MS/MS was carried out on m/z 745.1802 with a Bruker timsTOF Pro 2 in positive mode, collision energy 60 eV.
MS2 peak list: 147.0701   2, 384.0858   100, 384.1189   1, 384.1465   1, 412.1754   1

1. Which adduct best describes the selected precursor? [2M+Na]+
2. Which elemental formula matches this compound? C16H18F3NO3S
